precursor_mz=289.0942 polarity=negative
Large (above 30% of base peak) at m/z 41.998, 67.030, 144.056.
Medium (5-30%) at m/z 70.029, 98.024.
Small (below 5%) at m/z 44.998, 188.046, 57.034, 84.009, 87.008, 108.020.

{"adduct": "[M-H]-", "formula": "C13H14N4O4", "diagnostic_ions": "41.998 = cyanate", "smiles": "CC(O)(CNC(=O)c1ccc(-n2ccnc2)nc1)C(=O)O", "instrument": "Orbitrap ID-X", "collision_energy": "60% (normalized)"}
